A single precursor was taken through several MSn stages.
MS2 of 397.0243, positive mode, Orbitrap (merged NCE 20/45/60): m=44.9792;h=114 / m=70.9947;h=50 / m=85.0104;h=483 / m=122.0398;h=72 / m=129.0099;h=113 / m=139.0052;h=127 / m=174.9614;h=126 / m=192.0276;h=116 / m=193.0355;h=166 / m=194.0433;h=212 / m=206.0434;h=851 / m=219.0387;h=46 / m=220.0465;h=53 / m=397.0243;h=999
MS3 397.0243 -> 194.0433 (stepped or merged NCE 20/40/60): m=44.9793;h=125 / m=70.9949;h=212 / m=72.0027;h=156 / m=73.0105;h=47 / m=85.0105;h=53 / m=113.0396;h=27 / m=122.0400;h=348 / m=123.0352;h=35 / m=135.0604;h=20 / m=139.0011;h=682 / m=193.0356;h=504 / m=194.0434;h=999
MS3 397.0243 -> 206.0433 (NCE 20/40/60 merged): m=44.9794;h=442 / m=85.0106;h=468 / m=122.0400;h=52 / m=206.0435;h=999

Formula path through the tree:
C17H15ClFN2O2S2+ -(C7H6ClNO2S)-> C10H9FNS+
C17H15ClFN2O2S2+ -(C6H6ClNO2S)-> C11H9FNS+
Q: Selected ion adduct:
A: [M+H]+
Q: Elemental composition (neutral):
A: C17H14ClFN2O2S2
Q: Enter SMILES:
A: O=S(=O)(NCCc1csc(-c2ccc(F)cc2)n1)c1cccc(Cl)c1
